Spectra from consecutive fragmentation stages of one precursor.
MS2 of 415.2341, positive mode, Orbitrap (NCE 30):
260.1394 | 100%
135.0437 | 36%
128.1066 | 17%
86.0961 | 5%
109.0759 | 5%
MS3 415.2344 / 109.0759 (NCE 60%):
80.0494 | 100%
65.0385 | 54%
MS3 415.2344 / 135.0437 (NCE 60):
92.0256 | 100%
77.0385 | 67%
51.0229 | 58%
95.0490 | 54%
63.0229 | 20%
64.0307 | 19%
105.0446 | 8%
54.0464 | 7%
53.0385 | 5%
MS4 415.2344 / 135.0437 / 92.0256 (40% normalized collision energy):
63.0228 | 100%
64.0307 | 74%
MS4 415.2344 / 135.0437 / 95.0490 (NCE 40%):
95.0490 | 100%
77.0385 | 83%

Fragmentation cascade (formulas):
C22H31N4O4+, minus C16H22N2O4 gives C6H9N2+
{"adduct": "[M+H]+", "formula": "C22H30N4O4", "name": "N-[(2S,3S)-1-{4-[5-(2-methoxyphenyl)-1,2,4-oxadiazol-3-yl]piperidin-1-yl}-3-methyl-1-oxopentan-2-yl]acetamide", "smiles": "CCC(C)C(NC(C)=O)C(=O)N1CCC(c2noc(-c3ccccc3OC)n2)CC1"}
